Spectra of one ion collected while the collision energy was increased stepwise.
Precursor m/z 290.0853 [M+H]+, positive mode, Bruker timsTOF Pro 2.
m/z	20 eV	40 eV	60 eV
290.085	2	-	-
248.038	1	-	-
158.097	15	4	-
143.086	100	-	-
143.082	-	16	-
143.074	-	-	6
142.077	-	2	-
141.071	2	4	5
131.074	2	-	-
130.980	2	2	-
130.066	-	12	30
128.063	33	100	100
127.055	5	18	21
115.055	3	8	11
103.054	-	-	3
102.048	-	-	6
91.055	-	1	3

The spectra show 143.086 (C11H11+) as the strongest signal at low energy, with 128.063 (C10H8+) taking its place at high energy.
Fragments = 158.097 C11H12N+, 143.086 C11H11+, 130.066 C9H8N+, 128.063 C10H8+, 127.055 C10H7+, 115.055 C9H7+
Formula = C15H15NO3S
Smiles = O=S(=O)(c1ccco1)N1Cc2ccccc2C2(CC2)C1
Name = 2'-(furan-2-sulfonyl)-2',3'-dihydro-1'H-spiro[cyclopropane-1,4'-isoquinoline]
